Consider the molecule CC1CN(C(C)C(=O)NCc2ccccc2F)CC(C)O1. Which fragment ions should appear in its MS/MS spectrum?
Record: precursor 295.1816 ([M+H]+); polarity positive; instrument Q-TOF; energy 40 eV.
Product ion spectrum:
{84.0808, 11} C5H10N+;
{96.0809, 2} C6H10N+;
{98.0965, 3} C6H12N+;
{100.0756, 2} C5H10NO+;
{114.0914, 2} C6H12NO+;
{124.1124, 5} C8H14N+;
{142.1232, 100} C8H16NO+
CCS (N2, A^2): 171.4
